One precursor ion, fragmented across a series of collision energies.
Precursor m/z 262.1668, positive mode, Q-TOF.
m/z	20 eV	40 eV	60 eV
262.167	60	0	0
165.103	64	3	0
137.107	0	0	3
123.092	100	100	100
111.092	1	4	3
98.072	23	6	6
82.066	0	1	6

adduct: [M+H]+
fragments: 165.103 C9H13N2O+, 123.092 C7H11N2+, 98.072 C4H8N3+
formula: C13H19N5O
smiles: n1(C)nc(C)c(CCC(=O)Nc2cc(C)n[nH]2)c1C
